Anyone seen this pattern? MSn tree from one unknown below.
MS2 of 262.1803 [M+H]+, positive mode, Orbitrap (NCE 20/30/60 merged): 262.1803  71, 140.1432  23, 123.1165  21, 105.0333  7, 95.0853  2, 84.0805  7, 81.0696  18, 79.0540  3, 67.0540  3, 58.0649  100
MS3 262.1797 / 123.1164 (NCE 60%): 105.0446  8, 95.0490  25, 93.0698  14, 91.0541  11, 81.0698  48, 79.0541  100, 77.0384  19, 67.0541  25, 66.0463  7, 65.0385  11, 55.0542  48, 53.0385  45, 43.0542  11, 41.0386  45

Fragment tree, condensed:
C16H24NO2+, minus C7H9NO2 gives C9H15+
Formula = C16H23NO2
Smiles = CC1(C)CC(OC(=O)c2ccccc2)CC(C)(C)N1
